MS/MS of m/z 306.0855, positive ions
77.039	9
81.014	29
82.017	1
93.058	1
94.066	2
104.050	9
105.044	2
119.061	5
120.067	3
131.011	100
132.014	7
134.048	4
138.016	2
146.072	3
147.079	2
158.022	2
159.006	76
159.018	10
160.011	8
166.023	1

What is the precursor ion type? [M+H]+. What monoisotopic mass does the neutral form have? 305.0776. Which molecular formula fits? C15H10F3N3O. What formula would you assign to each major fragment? 159.006 C7H2F3O+; 131.011 C6H2F3+; 77.039 C6H5+. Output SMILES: Cc1cc(NC(=O)c2c(F)ccc(F)c2F)cc2[nH]ncc12. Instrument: Bruker timsTOF Pro 2. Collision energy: 60 eV. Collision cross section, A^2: 171.8.
